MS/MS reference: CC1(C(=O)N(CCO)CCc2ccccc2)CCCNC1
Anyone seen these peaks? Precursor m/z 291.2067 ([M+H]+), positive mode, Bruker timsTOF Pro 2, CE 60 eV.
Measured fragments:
s (>30%): 105.070 [C8H9+] | m (5-30%): 79.054 [C6H7+] 77.039 [C6H5+] 103.054 [C8H7+] 98.097 [C6H12N+] | w (<5%): 70.065 [C4H8N+]
Collision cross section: 162.2
